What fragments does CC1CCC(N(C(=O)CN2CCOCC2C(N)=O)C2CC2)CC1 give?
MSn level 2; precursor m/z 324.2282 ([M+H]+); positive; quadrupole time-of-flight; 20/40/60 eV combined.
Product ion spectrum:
strong (>30%): 86.0605 98.0604 279.2081 324.2284
medium (5-30%): 115.0870 143.0821 154.1599
weak (<5%): 183.1136
CCS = 182.9
